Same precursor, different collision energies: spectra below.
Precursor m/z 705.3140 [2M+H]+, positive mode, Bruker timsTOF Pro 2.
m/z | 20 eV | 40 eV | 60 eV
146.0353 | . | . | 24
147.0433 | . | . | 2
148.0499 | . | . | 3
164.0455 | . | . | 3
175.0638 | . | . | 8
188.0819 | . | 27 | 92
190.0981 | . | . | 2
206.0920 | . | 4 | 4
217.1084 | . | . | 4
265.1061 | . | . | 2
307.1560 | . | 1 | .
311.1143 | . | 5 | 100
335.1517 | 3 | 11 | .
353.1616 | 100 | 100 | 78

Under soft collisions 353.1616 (C19H21N4O3+) leads; under hard collisions 311.1143 (C16H15N4O3+) leads.
FORMULA	C19H20N4O3
NAME	2-phenyl-3-{[1-(propan-2-yl)-1H-pyrazolo[3,4-b]pyridin-5-yl]formamido}propanoic acid
SMILES	CC(C)n1ncc2cc(C(=O)NCC(C(=O)O)c3ccccc3)cnc21
